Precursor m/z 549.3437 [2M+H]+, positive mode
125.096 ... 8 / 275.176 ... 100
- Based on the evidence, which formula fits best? C16H22N2O2
- Unsaturation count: 7
- Putative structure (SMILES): O=C(N)c1ccc(C)c(NC(=O)C2C(C)(C)C2(C)C)c1
- Instrument: Bruker timsTOF Pro 2
- Energy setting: 20 eV
- CCS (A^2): 243.5
